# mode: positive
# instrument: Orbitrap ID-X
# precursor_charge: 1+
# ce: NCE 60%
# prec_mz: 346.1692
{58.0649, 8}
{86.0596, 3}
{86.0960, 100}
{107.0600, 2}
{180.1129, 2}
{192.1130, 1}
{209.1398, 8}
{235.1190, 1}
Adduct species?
[M+H]+
Proposed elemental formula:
C17H23N5OS
Which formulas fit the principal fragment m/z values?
86.0960 C5H12N+; 58.0649 C3H8N+
Which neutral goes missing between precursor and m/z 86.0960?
C12H12N4OS
Structure, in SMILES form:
CCC(Oc1ccccc1)c1nn2c(CN(CC)CC)nnc2s1
